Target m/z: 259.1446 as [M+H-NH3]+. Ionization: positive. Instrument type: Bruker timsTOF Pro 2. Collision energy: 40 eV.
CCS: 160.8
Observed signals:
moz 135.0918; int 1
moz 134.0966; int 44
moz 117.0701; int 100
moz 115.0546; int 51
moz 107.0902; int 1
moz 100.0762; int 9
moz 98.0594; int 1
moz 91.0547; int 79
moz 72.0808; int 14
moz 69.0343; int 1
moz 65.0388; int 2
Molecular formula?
C15H21N3O2
Translate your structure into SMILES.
CC(C)(CNC(=O)NC1CC1c1ccccc1)C(N)=O
Chemical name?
2,2-dimethyl-3-{[(2-phenylcyclopropyl)carbamoyl]amino}propanamide
